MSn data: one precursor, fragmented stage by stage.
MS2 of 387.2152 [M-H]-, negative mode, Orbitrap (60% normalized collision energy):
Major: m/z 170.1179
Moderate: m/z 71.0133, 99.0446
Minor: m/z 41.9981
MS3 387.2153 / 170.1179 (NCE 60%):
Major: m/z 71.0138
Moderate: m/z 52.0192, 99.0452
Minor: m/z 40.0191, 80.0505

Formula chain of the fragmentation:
C19H27N6O3-, minus C10H11N5O gives C9H16NO2-
{"formula": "C19H28N6O3", "smiles": "CC(NC(=O)NC(c1nccn1C)c1nccn1C)C1CC(C(=O)O)C1(C)C"}
